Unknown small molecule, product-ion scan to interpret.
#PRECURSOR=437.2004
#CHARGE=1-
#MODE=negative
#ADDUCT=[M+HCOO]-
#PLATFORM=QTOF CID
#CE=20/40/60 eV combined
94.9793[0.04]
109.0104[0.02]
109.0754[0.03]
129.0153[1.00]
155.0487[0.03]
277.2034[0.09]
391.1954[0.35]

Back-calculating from [M+HCOO]-, 437.2004 - 44.9982 yields a neutral mass of 392.2022 Da.
Considering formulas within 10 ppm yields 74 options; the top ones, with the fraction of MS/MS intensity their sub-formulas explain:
C20H26F2N4O2 -0.5 ppm, 100%
C15H32N6O2S2 -1.6 ppm, 100%
C15H27ClF2N8 +1.7 ppm, 100%
Tie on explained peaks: C20H26F2N4O2 vs C15H32N6O2S2. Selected C20H26F2N4O2 at -0.5 ppm, RDBE 9.
Working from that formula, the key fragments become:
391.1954 C20H25F2N4O2-, loss of formic acid from the adduct (CH2O2)
129.0153 C6H3F2O-, loss of C15H24N4O3
109.0754 C6H9N2-, loss of C15H18F2N2O4
Which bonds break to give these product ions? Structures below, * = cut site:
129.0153 *Oc1ccc(F)cc1F
109.0754 *c1cnn(C(C)C)c1
The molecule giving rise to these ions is CC(NC(=O)N1CCC(Oc2ccc(F)cc2F)CC1)c1cnn(C(C)C)c1 (C20H26F2N4O2).
